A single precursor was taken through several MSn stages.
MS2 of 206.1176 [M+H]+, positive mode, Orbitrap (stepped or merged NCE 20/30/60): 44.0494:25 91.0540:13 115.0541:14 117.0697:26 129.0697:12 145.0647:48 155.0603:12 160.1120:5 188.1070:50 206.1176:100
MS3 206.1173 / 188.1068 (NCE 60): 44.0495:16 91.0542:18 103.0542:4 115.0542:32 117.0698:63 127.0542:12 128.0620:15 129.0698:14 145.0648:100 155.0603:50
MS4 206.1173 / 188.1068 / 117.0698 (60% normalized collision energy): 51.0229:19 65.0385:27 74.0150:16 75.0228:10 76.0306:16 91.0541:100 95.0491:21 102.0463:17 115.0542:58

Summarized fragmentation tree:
C12H16NO2+, minus H2O gives C12H14NO+, minus C3H5NO gives C9H9+
1. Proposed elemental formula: C12H15NO2
2. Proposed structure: CN1CC(C(=O)O)C(c2ccccc2)C1
